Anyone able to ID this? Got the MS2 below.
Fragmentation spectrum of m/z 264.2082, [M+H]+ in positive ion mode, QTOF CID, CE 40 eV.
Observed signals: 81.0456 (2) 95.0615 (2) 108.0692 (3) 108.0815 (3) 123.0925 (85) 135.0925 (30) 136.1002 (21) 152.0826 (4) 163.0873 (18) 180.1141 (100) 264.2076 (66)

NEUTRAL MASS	263.1998
PRECURSOR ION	C15H26N3O+
FRAGMENTS	180.1141 C9H14N3O+; 163.0873 C9H11N2O+; 152.0826 C7H10N3O+; 136.1002 C8H12N2+; 135.0925 C8H11N2+; 123.0925 C7H11N2+; 108.0815 C7H10N+; 108.0692 C6H8N2+
FORMULA	C15H25N3O
RDBE	5
GROUPS	amide, imidazole
NAME	N-(3,3-dimethylbutan-2-yl)-2-(4,5,6,7-tetrahydro-1H-1,3-benzodiazol-1-yl)acetamide
SMILES	CC(NC(=O)Cn1cnc2c1CCCC2)C(C)(C)C
